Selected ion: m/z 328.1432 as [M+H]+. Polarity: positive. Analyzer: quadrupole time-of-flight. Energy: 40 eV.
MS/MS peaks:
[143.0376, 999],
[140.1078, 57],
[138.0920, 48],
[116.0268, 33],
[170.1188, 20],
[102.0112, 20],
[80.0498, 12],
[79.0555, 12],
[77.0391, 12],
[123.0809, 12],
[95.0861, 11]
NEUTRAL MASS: 327.1350
PRECURSOR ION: C15H23ClN3O3+
FRAGMENTS: 143.0376 C6H8ClN2+, 140.1078 C8H14NO+, 138.0920 C8H12NO+
FORMULA: C15H22ClN3O3
RDBE: 6
GROUPS: carboxylic acid, amide, piperidine, pyrazole, aryl chloride
SMILES: Cc1nn(CC(=O)N2CCCCC2CCC(=O)O)c(C)c1Cl
NAME: 3-{1-[2-(4-chloro-3,5-dimethyl-1H-pyrazol-1-yl)acetyl]piperidin-2-yl}propanoic acid
